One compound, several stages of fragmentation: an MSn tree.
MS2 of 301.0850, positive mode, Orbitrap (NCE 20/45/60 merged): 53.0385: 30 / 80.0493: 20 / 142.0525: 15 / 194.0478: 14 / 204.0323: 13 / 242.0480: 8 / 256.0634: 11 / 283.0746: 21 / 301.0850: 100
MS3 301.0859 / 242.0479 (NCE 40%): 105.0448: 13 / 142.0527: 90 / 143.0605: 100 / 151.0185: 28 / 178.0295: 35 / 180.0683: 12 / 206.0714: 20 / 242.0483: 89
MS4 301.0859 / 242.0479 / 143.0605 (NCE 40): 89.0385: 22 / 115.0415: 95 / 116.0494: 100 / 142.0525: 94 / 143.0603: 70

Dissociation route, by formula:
C15H14ClN4O+, minus C2H5NO gives C13H9ClN3+, minus C4H2ClN gives C9H7N2+
Q: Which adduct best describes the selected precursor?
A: [M+H]+
Q: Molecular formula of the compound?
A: C15H13ClN4O
Q: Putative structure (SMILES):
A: N#CC1(CC(=O)Nc2ccn(-c3ccccc3Cl)n2)CC1
